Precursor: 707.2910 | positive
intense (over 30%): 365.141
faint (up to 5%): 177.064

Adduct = [2M+Na]+
Formula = C15H20F2N4O3
Instrument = Bruker timsTOF Pro 2
Collision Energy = stepped 20/40/60 eV
Ccs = 238.9
